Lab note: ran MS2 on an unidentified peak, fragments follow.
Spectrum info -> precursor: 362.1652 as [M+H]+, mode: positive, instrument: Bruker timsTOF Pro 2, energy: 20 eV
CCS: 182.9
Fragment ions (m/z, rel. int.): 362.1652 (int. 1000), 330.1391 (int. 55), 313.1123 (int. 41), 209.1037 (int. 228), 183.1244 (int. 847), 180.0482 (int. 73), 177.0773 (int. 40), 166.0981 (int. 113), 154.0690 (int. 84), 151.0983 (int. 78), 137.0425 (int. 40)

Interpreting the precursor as [M+H]+ gives M = 362.1652 - 1.0073, i.e. 361.1579 Da.
Searched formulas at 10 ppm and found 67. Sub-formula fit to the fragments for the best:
C14H24FN5O3S -1.3 ppm, 97%
C17H23N5O2S +1.9 ppm, 100%
C14H21F2N5O4 +4.9 ppm, 85%
C13H23N5O7 -5.1 ppm, 79%
Best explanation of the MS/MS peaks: C17H23N5O2S (+1.9 ppm, RDBE 9).
MS2 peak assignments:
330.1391 C16H20N5OS+, loss of methanol (CH4O)
313.1123 C16H17N4OS+, loss of CH7NO
209.1037 C9H13N4O2+, loss of C8H11NS
183.1244 C8H15N4O+, loss of C9H9NOS
180.0482 C9H10NOS+, loss of C8H14N4O
166.0981 C8H12N3O+, loss of C9H12N2OS
154.0690 C8H12NS+, loss of C9H12N4O2
151.0983 C7H11N4+, loss of C10H13NO2S
137.0425 C8H9S+, loss of C9H15N5O2
This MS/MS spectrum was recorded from O(C)Cc1nc2n(n1)CCCC2NC(=O)N1CCCC1c1cccs1, which has the formula C17H23N5O2S.
